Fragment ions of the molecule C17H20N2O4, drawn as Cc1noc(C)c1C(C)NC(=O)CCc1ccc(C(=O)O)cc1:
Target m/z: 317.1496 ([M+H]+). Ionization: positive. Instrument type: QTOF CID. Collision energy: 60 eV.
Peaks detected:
- high (above 30% of base peak): 82.065 103.055
- mid (5-30%): 131.050 77.039 124.076 67.042 107.049
- low (below 5%): 80.049 79.054 105.070 81.057 135.044
